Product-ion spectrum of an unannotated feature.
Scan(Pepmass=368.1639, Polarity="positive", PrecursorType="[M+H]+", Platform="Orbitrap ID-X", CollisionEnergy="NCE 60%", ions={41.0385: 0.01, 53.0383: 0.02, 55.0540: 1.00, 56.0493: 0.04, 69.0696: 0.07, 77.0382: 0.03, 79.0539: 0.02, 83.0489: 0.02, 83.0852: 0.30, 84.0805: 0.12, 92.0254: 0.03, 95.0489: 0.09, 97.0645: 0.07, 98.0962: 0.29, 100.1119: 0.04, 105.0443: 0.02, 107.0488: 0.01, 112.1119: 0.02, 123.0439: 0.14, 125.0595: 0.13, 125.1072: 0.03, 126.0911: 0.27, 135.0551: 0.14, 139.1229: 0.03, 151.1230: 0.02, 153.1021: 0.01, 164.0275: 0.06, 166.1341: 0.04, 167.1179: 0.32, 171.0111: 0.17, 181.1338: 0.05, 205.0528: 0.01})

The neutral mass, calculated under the [M+H]+ assumption, is 368.1639 - 1.0073 = 367.1566 Da.
Mass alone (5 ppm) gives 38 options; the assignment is C17H25N3O4S, error +0.1 ppm, RDBE 7.
Reading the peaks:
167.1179 C9H15N2O+, loss of C8H11NO3S
126.0911 C7H12NO+, loss of C10H14N2O3S
98.0962 C6H12N+, loss of C11H14N2O4S
83.0852 C6H11+, loss of C11H15N3O4S
55.0540 C4H7+, loss of C13H19N3O4S
Answer: C17H25N3O4S, N(C(=O)N1CCC(C)CC1)C1CN(S(=O)(=O)c2ccc(OC)cc2)C1
